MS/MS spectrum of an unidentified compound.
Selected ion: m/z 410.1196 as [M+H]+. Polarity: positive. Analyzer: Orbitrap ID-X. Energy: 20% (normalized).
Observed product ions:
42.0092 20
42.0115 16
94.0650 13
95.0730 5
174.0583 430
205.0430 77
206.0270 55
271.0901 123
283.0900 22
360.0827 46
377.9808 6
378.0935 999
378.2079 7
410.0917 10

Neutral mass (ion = [M+H]+): 410.1196 - 1.0073 = 409.1123 Da.
Candidate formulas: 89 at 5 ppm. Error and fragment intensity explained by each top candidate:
C12H24N7O3PS2 +0.9 ppm, 98%
C18H23N3O4S2 -1.6 ppm, 98%
C17H18F2N5O3P +1.9 ppm, 98%
Fragment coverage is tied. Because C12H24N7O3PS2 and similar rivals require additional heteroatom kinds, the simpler C18H23N3O4S2 is chosen (-1.6 ppm; RDBE 9).
Assigned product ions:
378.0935 C17H20N3O3S2+, loss of methanol (CH4O)
360.0827 C17H18N3O2S2+, loss of CH6O2
271.0901 C15H15N2OS+, loss of C3H9NO3S
206.0270 C10H8NO2S+, loss of C8H16N2O2S
205.0430 C10H9N2OS+, loss of C8H15NO3S
174.0583 C7H12NO2S+, loss of C11H12N2O2S
Assign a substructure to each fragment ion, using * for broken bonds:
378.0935 *C1(CNC(=O)c2csc(-c3ccccc3)n2)CCN(S(C)(=O)=O)CC1
205.0430 *NC(=O)c1csc(-c2ccccc2)n1
174.0583 *CC1(*)CCN(S(C)(=O)=O)CC1
Record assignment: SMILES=COC1(CNC(=O)c2csc(-c3ccccc3)n2)CCN(S(C)(=O)=O)CC1; formula=C18H23N3O4S2
